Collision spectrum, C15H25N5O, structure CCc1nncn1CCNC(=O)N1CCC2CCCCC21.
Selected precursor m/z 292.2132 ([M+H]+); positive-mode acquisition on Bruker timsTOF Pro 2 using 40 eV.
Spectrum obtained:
ions = [(67.0544, 4, "C5H7+"), (87.0552, 17, "C3H7N2O+"), (99.0554, 44, "C4H7N2O+"), (109.1010, 7, "C8H13+"), (195.1498, 100, "C11H19N2O+")]
